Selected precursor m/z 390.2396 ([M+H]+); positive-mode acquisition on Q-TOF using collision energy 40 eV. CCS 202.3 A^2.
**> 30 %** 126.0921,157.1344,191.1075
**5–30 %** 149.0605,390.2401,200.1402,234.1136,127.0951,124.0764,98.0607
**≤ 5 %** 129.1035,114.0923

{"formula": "C21H31N3O4", "rdbe": "8", "name": "1-[2-(2,3-dihydro-1,4-benzodioxin-6-yl)-2-methylpropyl]-3-methyl-3-{4-oxa-1-azabicyclo[3.3.1]nonan-6-yl}urea", "smiles": "CN(C(=O)NCC(C)(C)c1ccc2c(c1)OCCO2)C1CCN2CCOC1C2"}
